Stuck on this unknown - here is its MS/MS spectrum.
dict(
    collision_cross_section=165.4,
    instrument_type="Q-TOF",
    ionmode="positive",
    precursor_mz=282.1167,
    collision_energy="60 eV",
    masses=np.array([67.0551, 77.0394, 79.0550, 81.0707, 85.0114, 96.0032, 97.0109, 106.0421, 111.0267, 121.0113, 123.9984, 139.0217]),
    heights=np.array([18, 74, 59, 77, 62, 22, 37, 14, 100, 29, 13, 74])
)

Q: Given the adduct [M+H]+, what is the neutral mass? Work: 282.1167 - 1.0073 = 281.1094 Da.
Q: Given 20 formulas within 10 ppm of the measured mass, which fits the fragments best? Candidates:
C14H19NO3S +3.1 ppm, 100%
C12H16FN5S -5.8 ppm, 95%
C8H20N5O2PS +6.7 ppm, 95%
C7H16FN7O2S +8.5 ppm, 95%
C9H17F2N5OS -9.8 ppm, 95%
The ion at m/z 123.9984 discriminates the candidates: C14H19NO3S gives C6H4OS+, while C12H16FN5S offers no subformula.
Fragment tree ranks C14H19NO3S first (+3.1 ppm, RDBE 6).
Fragments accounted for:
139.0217 C7H7OS+, loss of C7H13NO2
111.0267 C6H7S+, loss of C8H13NO3
97.0109 C5H5S+, loss of C9H15NO3
85.0114 C4H5S+, loss of C10H15NO3
81.0707 C6H9+, loss of C8H11NO3S
79.0550 C6H7+, loss of C8H13NO3S
77.0394 C6H5+, loss of C8H15NO3S
Pieces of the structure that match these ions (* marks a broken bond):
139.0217 *C(=O)c1sccc1CC
111.0267 *c1sccc1CC
97.0109 *Cc1ccsc1*
85.0114 *c1ccsc1*
The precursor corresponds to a C14H19NO3S species with structure CCc1ccsc1C(=O)NC1CCC(C(=O)O)CC1.
